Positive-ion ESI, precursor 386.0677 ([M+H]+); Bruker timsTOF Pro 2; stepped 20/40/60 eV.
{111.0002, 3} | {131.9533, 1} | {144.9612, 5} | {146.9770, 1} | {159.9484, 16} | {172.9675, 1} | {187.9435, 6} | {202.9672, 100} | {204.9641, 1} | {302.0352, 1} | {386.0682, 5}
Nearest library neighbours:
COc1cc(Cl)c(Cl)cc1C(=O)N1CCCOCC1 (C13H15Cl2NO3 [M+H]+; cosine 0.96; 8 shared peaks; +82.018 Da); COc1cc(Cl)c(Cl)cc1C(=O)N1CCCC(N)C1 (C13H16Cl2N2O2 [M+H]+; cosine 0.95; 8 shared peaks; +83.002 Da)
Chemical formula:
C16H17Cl2N3O4
Give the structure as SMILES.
COc1cc(Cl)c(Cl)cc1C(=O)N1CC(OC)CC1c1nc(C)no1
